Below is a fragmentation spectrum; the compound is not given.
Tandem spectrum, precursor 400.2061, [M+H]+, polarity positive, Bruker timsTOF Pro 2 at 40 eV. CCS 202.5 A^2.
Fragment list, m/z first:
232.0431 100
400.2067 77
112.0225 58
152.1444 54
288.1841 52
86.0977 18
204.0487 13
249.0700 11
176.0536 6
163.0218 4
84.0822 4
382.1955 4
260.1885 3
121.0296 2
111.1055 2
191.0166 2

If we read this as [M+H]+, the neutral should be 400.2061 - 1.0073 = 399.1988 Da.
Elemental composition C22H29N3O2S (+1.9 ppm, RDBE 10), picked from 77 formulas within 10 ppm.
Top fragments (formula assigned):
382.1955 C22H28N3OS+, loss of water (H2O)
288.1841 C17H24N2O2+, loss of C5H6NS
232.0431 C12H10NO2S+, loss of C10H20N2
204.0487 C11H10NOS+, loss of C11H20N2O
176.0536 C10H10NS+, loss of C12H20N2O2
152.1444 C10H18N+, loss of C12H12N2O2S
112.0225 C5H6NS+, loss of C17H24N2O2
86.0977 C5H12N+, loss of C17H18N2O2S
84.0822 C5H10N+, loss of C17H20N2O2S; tetrahydropyridinium (piperidine type)
Bond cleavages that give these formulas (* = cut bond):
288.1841 *Oc1cccc(C(=O)NC2CCC(N3CCCCC3)C2)c1
232.0431 *C(=O)c1cccc(OCc2csc(C)n2)c1
204.0487 *c1cccc(OCc2csc(C)n2)c1
152.1444 *C1CCC(N2CCCCC2)C1
Hence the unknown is Cc1nc(COc2cccc(C(=O)NC3CCC(N4CCCCC4)C3)c2)cs1, corresponding to C22H29N3O2S.
